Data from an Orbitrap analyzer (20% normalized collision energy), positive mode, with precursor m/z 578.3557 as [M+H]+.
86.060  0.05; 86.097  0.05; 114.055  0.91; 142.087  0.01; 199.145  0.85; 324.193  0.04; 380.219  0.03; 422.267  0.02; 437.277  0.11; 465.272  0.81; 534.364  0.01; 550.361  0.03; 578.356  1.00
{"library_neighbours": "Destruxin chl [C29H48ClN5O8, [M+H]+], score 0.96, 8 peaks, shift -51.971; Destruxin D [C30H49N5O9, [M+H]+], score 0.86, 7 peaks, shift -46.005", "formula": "C29H47N5O7", "class": "Peptidomimetics / Depsipeptides", "smiles": "C=CCC1OC(=O)CCNC(=O)C(C)N(C)C(=O)C(C(C)C)N(C)C(=O)C(C(C)CC)NC(=O)C2CCCN2C1=O", "name": "Destruxin A", "main_family": "Clavicipitaceae"}
